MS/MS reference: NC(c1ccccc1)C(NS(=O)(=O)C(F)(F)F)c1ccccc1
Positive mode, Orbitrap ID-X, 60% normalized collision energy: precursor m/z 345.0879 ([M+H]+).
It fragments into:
68.995 2
91.054 22
92.062 2
104.049 7
116.049 6
117.057 9
118.065 5
134.060 3
152.062 4
165.070 4
167.086 27
178.078 11
179.086 6
180.081 3
193.089 14
194.097 100
195.104 43
196.112 3
